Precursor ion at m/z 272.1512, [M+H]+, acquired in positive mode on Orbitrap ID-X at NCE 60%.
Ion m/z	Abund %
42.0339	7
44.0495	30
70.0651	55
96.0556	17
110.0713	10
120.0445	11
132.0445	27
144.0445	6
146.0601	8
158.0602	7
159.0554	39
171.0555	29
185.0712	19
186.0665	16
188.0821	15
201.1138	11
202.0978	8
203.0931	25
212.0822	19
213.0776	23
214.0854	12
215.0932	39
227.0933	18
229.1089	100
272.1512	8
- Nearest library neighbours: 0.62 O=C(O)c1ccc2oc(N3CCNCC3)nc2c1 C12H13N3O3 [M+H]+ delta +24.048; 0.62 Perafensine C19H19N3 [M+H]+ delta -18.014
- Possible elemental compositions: C11H18FN5O2 (-2.0 ppm), C14H17N5O (+2.3 ppm), C14H25NS2 (+4.0 ppm); 7 CHNOPSFCl formulas within 5 ppm
- Which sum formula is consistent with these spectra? C14H17N5O
- Major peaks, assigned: 229.1089 C12H13N4O+, 215.0932 C11H11N4O+, 70.0651 C4H8N+
- Is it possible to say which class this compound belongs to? Organoheterocyclic compounds > Diazines > Pyridazines and derivatives
- Substructures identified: phenol, secondary amine, benzene ring, piperazine
- Name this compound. SMARCA-BD ligand 1 for Protac
- Proposed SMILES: Nc1nnc(-c2ccccc2O)cc1N1CCNCC1
